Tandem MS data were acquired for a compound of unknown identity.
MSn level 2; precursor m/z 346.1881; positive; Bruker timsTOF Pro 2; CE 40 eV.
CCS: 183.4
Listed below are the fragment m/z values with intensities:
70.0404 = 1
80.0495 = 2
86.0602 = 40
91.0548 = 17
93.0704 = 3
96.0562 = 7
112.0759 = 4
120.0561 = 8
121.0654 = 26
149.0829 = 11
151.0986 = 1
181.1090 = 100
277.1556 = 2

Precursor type [M+H]+; M(neutral) = 346.1881 - 1.0073 = 345.1808 Da.
Elemental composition C17H23N5O3 (+2.1 ppm, RDBE 9), picked from 37 formulas within 10 ppm.
Product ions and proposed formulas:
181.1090 C8H13N4O+, loss of C9H11NO2
149.0829 C7H9N4+, loss of C10H15NO3
121.0654 C8H9O+, loss of C9H15N5O2
120.0561 C6H6N3+, loss of C11H18N2O3
96.0562 C4H6N3+, loss of C13H18N2O3
91.0548 C7H7+, loss of C10H17N5O3; benzyl/tropylium
86.0602 C4H8NO+, loss of C13H16N4O2
Substructures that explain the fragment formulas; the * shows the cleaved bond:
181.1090 *CN1CC(OC)CC1c1ncn[nH]1
149.0829 *CN1CC(*)CC1c1ncn[nH]1
121.0654 *Cc1ccccc1OC
96.0562 *CC(*)c1ncn[nH]1
What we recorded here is 2-[(2S,4R)-4-methoxy-2-(1H-1,2,4-triazol-5-yl)pyrrolidin-1-yl]-N-[(2-methoxyphenyl)methyl]acetamide, with formula C17H23N5O3 and SMILES COc1ccccc1CNC(=O)CN1CC(OC)CC1c1ncn[nH]1.
Mirror-image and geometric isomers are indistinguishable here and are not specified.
